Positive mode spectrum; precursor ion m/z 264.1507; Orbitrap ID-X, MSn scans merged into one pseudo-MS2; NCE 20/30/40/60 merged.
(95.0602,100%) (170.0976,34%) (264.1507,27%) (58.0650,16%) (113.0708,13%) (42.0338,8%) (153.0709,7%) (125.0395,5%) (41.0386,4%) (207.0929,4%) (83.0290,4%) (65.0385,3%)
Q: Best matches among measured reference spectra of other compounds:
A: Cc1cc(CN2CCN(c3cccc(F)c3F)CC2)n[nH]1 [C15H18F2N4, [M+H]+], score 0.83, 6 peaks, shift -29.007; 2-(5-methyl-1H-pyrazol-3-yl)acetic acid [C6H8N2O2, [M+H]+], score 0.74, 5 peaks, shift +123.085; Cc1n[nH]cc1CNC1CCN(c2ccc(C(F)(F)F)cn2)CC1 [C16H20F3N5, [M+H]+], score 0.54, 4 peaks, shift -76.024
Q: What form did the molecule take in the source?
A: [M+H]+
Q: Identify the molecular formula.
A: C14H18FN3O
Q: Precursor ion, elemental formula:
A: C14H19FN3O+
Q: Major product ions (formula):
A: 170.0976 C9H13FNO+; 153.0709 C9H10FO+; 125.0395 C7H6FO+; 95.0602 C5H7N2+; 83.0290 C5H4F+; 58.0650 C3H8N+; 42.0338 C2H4N+; 41.0386 C3H5+
Q: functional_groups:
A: secondary amine; benzene ring; pyrazole; aryl fluoride
Q: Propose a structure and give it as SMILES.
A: C(C)(COc1ccc(F)cc1)NCc1cc(C)[nH]n1
